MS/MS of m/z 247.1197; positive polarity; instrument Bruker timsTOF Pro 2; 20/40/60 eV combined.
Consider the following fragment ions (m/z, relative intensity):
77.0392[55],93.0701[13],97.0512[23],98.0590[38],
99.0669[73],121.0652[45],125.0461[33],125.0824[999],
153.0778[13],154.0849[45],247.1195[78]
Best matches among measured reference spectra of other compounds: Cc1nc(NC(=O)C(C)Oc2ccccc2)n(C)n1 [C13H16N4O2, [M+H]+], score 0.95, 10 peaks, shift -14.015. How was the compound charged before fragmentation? [M+H]+. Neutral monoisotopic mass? 246.1117. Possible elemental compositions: C7H17F3N4S (-0.7 ppm), C12H14N4O2 (+3.0 ppm), C10H19N2O3P (-3.7 ppm), C12H22OS2 (+4.9 ppm); 11 CHNOPSFCl formulas within 10 ppm. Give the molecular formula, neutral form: C12H14N4O2. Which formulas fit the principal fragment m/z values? 125.0824 C5H9N4+; 99.0669 C3H7N4+; 77.0392 C6H5+. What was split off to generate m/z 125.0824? C7H6O2. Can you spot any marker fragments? 77.0392 = phenyl. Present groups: amide, benzene ring. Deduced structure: Cn1cnnc1NC(=O)C(C)Oc1ccccc1.
